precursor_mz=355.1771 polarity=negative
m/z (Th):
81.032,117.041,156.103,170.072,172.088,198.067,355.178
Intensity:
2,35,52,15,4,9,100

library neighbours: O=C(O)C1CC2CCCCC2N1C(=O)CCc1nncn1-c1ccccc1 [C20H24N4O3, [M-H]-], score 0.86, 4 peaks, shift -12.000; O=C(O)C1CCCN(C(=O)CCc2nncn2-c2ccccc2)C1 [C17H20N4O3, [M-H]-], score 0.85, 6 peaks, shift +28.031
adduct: [M-H]-
candidate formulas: C19H24N4O3 (-1.3 ppm), C14H24F4N4O2 (+2.4 ppm), C15H28N6S2 (+7.6 ppm), C13H26F2N4O5 (-7.7 ppm); 53 CHNOPSFCl formulas within 10 ppm
formula: C19H24N4O3
rdbe: 10
smiles: O=C(O)CCC1CCCN(C(=O)CCc2nncn2-c2ccccc2)C1
instrument: Bruker timsTOF Pro 2
collision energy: 20/40/60 eV combined
ccs: 185.1
